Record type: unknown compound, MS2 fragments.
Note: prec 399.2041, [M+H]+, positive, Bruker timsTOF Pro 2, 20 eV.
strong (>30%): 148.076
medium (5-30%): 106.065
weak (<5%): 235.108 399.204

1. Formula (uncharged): C21H26N4O4
2. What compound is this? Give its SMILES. CC(=O)Nc1ccc(CNC(=O)N2CCC(NC(=O)c3ccoc3C)CC2)cc1
